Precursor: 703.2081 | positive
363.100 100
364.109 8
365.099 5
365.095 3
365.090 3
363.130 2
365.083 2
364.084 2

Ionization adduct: [2M+Na]+
Formula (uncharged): C15H20N2O5S
Instrument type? Bruker timsTOF Pro 2
Collision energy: 40 eV
CCS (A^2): 261.4
